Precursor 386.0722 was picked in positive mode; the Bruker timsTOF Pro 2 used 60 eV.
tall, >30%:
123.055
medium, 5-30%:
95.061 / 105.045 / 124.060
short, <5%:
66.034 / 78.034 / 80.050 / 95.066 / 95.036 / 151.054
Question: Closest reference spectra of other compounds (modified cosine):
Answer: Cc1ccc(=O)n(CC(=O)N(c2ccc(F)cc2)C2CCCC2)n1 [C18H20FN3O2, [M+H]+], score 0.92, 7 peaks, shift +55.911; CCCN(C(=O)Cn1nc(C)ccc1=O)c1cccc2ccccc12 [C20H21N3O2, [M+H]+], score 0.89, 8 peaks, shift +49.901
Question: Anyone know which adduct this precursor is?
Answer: [M+H]+
Question: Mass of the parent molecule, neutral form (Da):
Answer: 385.0652
Question: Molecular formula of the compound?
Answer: C19H16ClN3O2S
Question: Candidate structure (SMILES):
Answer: Cc1ccc(=O)n(CC(=O)Nc2ccc(Sc3ccccc3Cl)cc2)n1
